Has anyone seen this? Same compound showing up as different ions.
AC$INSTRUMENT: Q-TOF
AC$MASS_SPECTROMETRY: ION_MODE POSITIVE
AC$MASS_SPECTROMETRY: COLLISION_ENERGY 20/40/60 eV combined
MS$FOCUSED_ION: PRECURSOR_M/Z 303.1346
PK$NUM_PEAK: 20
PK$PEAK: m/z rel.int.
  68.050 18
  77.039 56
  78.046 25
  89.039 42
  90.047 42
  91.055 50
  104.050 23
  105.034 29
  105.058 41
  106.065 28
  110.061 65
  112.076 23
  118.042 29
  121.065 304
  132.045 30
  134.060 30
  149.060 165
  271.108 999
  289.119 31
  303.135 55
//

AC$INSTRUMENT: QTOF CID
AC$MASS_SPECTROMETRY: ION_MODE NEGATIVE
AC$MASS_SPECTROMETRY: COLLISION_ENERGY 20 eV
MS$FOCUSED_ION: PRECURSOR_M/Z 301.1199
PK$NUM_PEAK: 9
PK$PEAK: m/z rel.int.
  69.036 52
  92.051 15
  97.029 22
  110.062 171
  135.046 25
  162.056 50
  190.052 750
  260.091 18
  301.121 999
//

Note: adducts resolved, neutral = 302.1273 from 303.1346 as [M+H]+; 302.1272 from 301.1199 as [M-H]-.
formula: C16H18N2O4
fragments: from the [M-H]- precursor, 190.052 C10H8NO3-; 162.056 C9H8NO2-; 110.062 C6H8NO-
name: methyl 4-{[2-(3,5-dimethyl-1,2-oxazol-4-yl)acetamido]methyl}benzoate
smiles: COC(=O)c1ccc(CNC(=O)Cc2c(C)noc2C)cc1
